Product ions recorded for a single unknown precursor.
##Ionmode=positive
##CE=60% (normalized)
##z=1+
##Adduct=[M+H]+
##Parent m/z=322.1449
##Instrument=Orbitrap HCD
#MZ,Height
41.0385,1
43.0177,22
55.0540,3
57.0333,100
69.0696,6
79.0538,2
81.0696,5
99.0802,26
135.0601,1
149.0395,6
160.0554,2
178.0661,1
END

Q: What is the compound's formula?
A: C17H20FNO4
Q: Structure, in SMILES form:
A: CC1(C(=O)N2CCc3cc(F)c(C(=O)O)cc3C2)CCCOC1
Q: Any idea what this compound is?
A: 6-fluoro-2-(3-methyloxane-3-carbonyl)-1,2,3,4-tetrahydroisoquinoline-7-carboxylic acid
